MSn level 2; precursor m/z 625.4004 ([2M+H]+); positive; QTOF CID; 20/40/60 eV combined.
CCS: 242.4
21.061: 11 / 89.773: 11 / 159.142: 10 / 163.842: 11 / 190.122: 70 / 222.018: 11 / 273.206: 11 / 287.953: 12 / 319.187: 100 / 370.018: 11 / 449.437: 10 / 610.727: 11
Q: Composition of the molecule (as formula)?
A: C18H24N4O
Q: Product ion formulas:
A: 273.206 C16H25N4+; 190.122 C12H16NO+
Q: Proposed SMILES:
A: Cn1c(CN(Cc2cccc(O)c2)CC2CC2)nnc1C1CC1
Q: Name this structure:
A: 3-({[(5-cyclopropyl-4-methyl-4H-1,2,4-triazol-3-yl)methyl](cyclopropylmethyl)amino}methyl)phenol
